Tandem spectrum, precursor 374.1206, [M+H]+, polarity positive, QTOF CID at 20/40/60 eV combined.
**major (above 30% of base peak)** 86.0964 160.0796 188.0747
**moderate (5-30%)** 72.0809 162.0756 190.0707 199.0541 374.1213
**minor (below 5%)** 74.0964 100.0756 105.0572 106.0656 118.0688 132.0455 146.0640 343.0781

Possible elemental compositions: C15H23N3O4S2 (+0.9 ppm), C8H20F5N7S2 (-2.3 ppm), C14H26Cl2FN3OS (-6.5 ppm), C13H22F2NO7P (+8.4 ppm), C12H19N7O5S (-9.4 ppm); 107 CHNOPSFCl formulas within 10 ppm
Top-ranked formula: C15H23N3O4S2
Which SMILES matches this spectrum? CCN(CC)C(=O)CSCC(=O)Nc1ccc(S(=O)(=O)NC)cc1
